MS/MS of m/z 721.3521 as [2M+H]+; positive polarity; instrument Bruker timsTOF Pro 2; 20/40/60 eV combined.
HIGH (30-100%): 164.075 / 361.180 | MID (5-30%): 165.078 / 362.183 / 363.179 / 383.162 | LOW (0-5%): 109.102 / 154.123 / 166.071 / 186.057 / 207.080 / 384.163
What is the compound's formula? C16H28N2O5S. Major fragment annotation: 164.075 C6H14NO2S+. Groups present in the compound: carboxylic acid, sulfone, urea. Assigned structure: CC(NC(=O)NCC1CCCCS1(=O)=O)C1CC(C(=O)O)C1(C)C.
